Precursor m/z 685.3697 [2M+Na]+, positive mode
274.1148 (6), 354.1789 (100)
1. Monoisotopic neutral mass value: 331.1896
2. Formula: C18H25N3O3
3. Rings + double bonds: 8
4. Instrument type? Bruker timsTOF Pro 2
5. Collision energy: 40 eV
6. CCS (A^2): 275.1
